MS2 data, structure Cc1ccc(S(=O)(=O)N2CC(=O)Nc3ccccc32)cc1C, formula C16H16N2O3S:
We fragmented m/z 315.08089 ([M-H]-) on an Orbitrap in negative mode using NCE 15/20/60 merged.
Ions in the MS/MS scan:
# peak_mz Height annotation
315.08060 0.135 C16H15N2O3S-
169.03224 1.000 C8H9O2S-
145.04021 0.303 C8H5N2O-
121.06520 0.020
117.04519 0.026 C7H5N2-
105.07033 0.087 C8H9-
63.96188 0.362 O2S-
